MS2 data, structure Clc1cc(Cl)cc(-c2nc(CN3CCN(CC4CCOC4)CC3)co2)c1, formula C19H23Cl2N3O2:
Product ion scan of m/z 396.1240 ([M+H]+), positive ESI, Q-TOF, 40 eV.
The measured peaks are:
- 97.076  13
- 98.084  18
- 99.092  44
- 128.108  8
- 168.126  11
- 170.977  100
- 183.150  8
- 197.988  57
- 225.983  50
- 396.125  20
